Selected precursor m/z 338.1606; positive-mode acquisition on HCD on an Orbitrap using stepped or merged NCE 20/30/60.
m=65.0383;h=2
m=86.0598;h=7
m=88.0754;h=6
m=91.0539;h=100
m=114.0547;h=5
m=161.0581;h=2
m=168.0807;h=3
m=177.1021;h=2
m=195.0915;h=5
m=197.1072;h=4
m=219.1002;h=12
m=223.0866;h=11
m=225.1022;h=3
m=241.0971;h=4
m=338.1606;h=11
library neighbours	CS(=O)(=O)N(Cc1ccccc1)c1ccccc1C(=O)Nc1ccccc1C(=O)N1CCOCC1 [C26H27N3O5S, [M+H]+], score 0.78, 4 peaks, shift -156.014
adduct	[M+H]+
formula	C18H19N5O2
fragments	91.0539 C7H7+, 88.0754 C4H10NO+, 86.0598 C4H8NO+
smiles	O=C(c1nnn(Cc2ccccc2)c1-n1cccc1)N1CCOCC1
